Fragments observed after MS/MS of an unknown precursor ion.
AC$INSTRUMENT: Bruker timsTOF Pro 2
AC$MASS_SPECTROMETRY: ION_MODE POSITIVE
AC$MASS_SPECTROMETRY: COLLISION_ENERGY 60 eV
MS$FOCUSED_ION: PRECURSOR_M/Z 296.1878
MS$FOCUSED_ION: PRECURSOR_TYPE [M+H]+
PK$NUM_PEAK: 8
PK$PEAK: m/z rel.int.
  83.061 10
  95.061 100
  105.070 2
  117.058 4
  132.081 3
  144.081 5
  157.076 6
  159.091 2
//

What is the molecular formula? C17H21N5. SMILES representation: Cc1ccc(C)c(-n2ncc(NCc3nccn3C)c2C)c1.
